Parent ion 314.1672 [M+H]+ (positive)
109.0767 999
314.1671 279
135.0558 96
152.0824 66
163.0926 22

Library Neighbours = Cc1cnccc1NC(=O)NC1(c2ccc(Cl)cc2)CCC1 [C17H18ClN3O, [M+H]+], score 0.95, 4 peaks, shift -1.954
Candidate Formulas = C10H22ClF2N7 (+1.9 ppm), C18H20FN3O (+2.8 ppm), C8H18F3N9O (+4.1 ppm), C12H22F3N3O3 (-4.5 ppm), C10H24FN5O3S (+4.9 ppm); 27 CHNOPSFCl formulas within 10 ppm
Formula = C18H20FN3O
Groups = urea, benzene ring, pyridine, aryl fluoride
Smiles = Cc1cnccc1NC(=O)NC1(c2ccc(F)cc2)CCCC1
Instrument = Bruker timsTOF Pro 2
Collision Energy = 20 eV
Ccs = 174.4
